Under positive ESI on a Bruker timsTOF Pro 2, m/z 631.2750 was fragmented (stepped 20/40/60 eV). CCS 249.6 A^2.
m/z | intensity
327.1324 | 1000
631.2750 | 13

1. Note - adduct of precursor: [2M+Na]+
2. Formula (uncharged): C16H20N2O4
3. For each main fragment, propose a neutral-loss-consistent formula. 327.1324 C16H20N2NaO4+
4. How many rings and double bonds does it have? 8
